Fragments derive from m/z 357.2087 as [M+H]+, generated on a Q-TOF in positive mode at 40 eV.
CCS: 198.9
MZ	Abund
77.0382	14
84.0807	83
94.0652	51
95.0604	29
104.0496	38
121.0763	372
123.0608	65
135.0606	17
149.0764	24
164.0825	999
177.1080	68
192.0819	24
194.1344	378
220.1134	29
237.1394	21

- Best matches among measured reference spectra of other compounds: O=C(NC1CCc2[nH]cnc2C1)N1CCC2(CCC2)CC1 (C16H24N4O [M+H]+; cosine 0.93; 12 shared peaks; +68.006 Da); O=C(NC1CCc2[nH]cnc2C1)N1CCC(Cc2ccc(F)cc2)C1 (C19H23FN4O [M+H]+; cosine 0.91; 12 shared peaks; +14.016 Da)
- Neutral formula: C20H25FN4O
- Propose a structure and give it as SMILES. Cc1cc(F)ccc1C1CCN(C(=O)NC2CCc3[nH]cnc3C2)CC1
